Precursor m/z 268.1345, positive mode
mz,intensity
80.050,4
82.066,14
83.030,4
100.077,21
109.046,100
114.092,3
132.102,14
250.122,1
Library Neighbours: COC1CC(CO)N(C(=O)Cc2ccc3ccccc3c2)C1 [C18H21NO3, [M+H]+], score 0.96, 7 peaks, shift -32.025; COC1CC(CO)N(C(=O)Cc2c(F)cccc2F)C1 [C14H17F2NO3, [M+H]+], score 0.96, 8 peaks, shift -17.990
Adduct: [M+H]+
Neutral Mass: 267.1271
Candidate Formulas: C14H18FNO3 (+0.6 ppm), C11H19F2NO4 (-3.7 ppm), C12H18ClN5 (+8.0 ppm), C12H17F4NO (+9.7 ppm); 16 CHNOPSFCl formulas within 10 ppm
Formula: C14H18FNO3
Diagnostic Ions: 109.046 = fluorobenzyl
Groups: amide, alcohol, methoxy, benzene ring, pyrrolidine, aryl fluoride
Smiles: COC1CC(CO)N(C(=O)Cc2ccccc2F)C1
Instrument: Bruker timsTOF Pro 2
Collision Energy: 40 eV
Ccs: 156.9
